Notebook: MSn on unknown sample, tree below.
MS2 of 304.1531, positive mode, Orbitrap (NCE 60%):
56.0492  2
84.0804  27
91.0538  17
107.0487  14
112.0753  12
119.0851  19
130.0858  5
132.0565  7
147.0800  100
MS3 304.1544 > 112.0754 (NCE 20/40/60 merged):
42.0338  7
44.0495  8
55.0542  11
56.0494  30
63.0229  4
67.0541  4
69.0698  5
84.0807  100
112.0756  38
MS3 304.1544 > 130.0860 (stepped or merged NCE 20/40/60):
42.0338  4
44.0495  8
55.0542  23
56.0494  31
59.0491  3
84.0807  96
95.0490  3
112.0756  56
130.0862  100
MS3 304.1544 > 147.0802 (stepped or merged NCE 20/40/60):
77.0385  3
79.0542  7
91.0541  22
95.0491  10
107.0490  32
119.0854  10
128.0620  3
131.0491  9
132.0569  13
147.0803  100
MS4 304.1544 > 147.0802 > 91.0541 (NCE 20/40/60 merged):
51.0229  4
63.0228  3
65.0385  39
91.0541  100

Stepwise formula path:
C17H22NO4+ -(C11H12O3)-> C6H10NO+
C17H22NO4+ -(C11H10O2)-> C6H12NO2+
C17H22NO4+ -(C7H11NO3)-> C10H11O+ -(C3H4O)-> C7H7+
Adduct: [M+H]+
Formula: C17H21NO4
Smiles: O=C(O)C1CCCN(C(=O)C2CCCc3c(O)cccc32)C1
